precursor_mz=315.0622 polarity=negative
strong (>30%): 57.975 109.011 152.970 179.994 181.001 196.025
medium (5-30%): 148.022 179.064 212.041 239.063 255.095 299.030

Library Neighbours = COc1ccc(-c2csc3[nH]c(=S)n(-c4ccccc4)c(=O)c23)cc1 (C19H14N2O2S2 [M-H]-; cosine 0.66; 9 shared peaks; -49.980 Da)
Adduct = [M-H]-
Candidate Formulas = C10H19Cl2FN4S (+1.0 ppm), C16H16N2OS2 (-2.9 ppm), C10H15F3N2O4S (-3.1 ppm), C8H18ClFN6S2 (-3.8 ppm), C10H12F4N2O5 (+3.9 ppm); 36 CHNOPSFCl formulas within 5 ppm
Formula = C16H16N2OS2
Precursor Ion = C16H15N2OS2-
Fragments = 299.030 C15H11N2OS2-
Smiles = c1(=O)c2c(CC(C)C)csc2[nH]c(=S)n1-c1ccccc1
Instrument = Orbitrap ID-X
Collision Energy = 60% (normalized)
